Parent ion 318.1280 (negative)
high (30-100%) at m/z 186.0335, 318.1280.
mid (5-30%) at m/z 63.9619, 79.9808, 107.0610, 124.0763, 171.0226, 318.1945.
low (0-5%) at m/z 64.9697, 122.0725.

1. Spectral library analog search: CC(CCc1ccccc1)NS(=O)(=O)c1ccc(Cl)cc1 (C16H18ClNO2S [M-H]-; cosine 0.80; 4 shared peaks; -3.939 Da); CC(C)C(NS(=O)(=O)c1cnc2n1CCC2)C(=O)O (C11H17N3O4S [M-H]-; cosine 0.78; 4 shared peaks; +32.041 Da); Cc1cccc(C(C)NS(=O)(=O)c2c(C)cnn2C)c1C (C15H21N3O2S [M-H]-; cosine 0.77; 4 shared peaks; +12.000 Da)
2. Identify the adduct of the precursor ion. [M-H]-
3. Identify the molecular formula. C16H21N3O2S
4. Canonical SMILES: Cc1cc(S(=O)(=O)NC(C)CCc2ccccc2)cnc1N
5. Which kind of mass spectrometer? Orbitrap ID-X
6. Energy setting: NCE 20/45/60 merged
